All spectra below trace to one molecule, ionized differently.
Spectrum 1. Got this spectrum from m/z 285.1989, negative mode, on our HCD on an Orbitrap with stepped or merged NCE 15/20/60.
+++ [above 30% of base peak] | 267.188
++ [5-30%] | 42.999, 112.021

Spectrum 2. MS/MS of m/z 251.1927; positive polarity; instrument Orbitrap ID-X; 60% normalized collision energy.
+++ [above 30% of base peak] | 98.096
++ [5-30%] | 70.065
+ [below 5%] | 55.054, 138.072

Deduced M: 286.2062 from 285.1989 as [M-H]-, 286.2066 from 251.1927 as [M+H-2H2O]+.
Identify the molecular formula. C13H27BN2O4. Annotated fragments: from the [M-H]- precursor, 267.188 C13H24BN2O3-, 42.999 BO2-. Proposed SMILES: NC(CCCCB(O)O)(CCN1CCCCC1)C(=O)O. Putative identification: Arginase inhibitor 1.
